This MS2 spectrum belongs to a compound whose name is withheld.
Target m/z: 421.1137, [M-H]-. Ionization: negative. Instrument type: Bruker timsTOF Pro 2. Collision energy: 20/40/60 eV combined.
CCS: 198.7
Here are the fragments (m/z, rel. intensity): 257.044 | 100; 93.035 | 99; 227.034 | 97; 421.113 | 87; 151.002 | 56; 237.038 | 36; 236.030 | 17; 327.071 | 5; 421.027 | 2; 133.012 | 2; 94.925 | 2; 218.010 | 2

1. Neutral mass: 422.1213
2. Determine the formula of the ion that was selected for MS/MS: C22H18FN4O2S-
3. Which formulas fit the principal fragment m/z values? 257.044 C15H10FOS-, 237.038 C15H9OS-, 227.034 C14H8FS-, 151.002 C8H4FS-, 93.035 C6H5O-
4. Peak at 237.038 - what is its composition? C15H9OS-
5. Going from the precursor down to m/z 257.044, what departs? C7H8N4O
6. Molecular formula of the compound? C22H19FN4O2S
7. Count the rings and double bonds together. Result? 15
8. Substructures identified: amide, benzene ring, thiophene, aryl fluoride
9. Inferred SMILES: c1(C(=O)NCc2nnc3n2CCC3)sc2cccc(F)c2c1COc1ccccc1
